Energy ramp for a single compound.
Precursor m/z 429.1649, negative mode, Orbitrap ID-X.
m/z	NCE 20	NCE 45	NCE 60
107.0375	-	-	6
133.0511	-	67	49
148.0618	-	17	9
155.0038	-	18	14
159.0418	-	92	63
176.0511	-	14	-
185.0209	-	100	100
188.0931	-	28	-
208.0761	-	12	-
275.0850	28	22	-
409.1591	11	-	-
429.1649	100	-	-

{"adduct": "[M-H]-", "fragments": "409.1591 C21H19F2N6O-; 208.0761 C14H10NO-; 188.0931 C9H10N5-; 148.0618 C6H6N5-; 133.0511 C6H5N4-", "formula": "C21H21F3N6O", "smiles": "FC(F)(F)c1cccc(CC(=O)N2CC3CN(c4ccc5nnc(C)n5n4)CC3C2)c1"}
